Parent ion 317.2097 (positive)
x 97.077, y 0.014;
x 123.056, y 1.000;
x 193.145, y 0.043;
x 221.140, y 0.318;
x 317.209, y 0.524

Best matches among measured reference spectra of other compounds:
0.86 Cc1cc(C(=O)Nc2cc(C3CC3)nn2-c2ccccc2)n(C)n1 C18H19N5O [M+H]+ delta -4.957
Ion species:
[M+H]+
Which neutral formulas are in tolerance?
C18H27F3O (+3.2 ppm), C16H24N6O (+4.0 ppm), C20H28O3 (-4.5 ppm), C17H29FO4 (-8.1 ppm), C11H24F4N6 (+8.1 ppm); 16 CHNOPSFCl formulas within 10 ppm
What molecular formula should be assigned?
C16H24N6O
Precursor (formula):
C16H25N6O+
How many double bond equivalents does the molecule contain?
8
Write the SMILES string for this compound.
Cc1nn(C)cc1C(=O)N1CCCCC1c1n[nH]c(C(C)C)n1
Which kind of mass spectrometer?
Bruker timsTOF Pro 2
CE:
20 eV
Collision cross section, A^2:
178.0
